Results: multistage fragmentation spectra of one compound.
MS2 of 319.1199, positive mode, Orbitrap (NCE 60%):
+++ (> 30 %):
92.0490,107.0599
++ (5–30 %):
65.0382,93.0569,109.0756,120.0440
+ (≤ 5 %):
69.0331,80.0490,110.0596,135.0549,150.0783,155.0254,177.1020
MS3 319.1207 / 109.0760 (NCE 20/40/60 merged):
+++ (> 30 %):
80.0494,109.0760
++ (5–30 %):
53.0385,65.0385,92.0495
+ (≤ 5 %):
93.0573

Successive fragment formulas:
C17H20ClN2O2+, minus C11H11ClO2 gives C6H9N2+
adduct: [M+H]+
formula: C17H19ClN2O2
smiles: Cc1cc(Cl)ccc1OCCCC(=O)NCc1cccnc1
